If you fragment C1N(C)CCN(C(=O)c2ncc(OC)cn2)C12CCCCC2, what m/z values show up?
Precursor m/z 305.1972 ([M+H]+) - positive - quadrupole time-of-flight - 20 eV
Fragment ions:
m/z 126.128 : 31 | 180.077 : 999 | 193.109 : 148 | 194.096 : 81 | 211.120 : 160 | 305.197 : 565
